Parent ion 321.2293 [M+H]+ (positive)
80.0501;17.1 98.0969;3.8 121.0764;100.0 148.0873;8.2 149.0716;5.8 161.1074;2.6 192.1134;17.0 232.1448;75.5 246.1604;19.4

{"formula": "C17H28N4O2", "smiles": "c1(C)nc(C(=O)N2CCN(CC(C)(C)O)C(C)C2)c(C)nc1C", "instrument": "Bruker timsTOF Pro 2", "collision_energy": "40 eV"}
